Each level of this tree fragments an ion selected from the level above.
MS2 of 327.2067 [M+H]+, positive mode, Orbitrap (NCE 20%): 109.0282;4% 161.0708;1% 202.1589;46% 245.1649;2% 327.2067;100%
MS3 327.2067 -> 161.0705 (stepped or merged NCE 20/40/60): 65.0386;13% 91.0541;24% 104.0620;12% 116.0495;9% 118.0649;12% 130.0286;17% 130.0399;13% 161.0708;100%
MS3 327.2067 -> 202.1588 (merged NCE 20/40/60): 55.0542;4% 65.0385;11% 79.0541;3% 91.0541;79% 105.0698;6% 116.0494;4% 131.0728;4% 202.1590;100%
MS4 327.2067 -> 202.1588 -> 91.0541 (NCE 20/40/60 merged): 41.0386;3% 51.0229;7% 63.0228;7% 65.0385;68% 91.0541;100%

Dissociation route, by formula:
C20H27N2O2+ -(C11H18O)-> C9H9N2O+
C20H27N2O2+ -(C6H7NO2)-> C14H20N+ -(C7H13N)-> C7H7+
1. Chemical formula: C20H26N2O2
2. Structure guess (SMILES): CCCCCCc1ccc(C(C)=NNC(=O)c2ccoc2C)cc1
